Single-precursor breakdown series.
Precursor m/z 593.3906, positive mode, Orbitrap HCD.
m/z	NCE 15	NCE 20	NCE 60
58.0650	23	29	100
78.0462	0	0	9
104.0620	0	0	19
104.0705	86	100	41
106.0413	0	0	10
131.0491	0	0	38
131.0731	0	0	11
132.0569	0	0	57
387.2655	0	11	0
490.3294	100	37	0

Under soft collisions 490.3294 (C27H44N3O5+) leads; under hard collisions 58.0650 (C3H8N+) leads.
1. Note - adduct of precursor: [M+H]+
2. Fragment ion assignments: 490.3294 C27H44N3O5+, 387.2655 C23H35N2O3+, 104.0705 C4H10NO2+, 58.0650 C3H8N+
3. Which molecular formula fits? C31H52N4O7
4. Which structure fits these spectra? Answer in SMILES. CCCCCCCCCCCCCC(=O)NC(COC(=O)CN(C)C)C(OC(=O)CN(C)C)c1ccc([N+](=O)[O-])cc1
